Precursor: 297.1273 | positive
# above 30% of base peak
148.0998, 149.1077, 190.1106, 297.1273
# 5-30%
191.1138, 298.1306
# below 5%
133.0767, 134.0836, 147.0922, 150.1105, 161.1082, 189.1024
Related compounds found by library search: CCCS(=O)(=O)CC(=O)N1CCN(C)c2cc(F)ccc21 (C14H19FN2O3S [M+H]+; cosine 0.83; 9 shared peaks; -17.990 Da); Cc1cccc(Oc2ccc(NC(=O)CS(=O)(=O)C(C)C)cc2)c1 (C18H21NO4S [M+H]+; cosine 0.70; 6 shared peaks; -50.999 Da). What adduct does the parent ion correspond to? [M+H]+. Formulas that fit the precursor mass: C14H20N2O3S (+1.9 ppm), C9H15F3N6O2 (-2.8 ppm), C12H25O4PS (-3.7 ppm), C13H25ClO3S (-4.3 ppm), C10H19F2N4O2P (-4.5 ppm); 33 CHNOPSFCl formulas within 10 ppm. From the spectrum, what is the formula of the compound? C14H20N2O3S. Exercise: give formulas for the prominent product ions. 190.1106 C11H14N2O+; 149.1077 C9H13N2+; 148.0998 C9H12N2+. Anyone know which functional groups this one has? amide, sulfone, aniline nitrogen, benzene ring. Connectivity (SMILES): CCCS(=O)(=O)CC(=O)N1CCN(C)c2ccccc21. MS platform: Bruker timsTOF Pro 2. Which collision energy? 20 eV. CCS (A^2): 163.2.
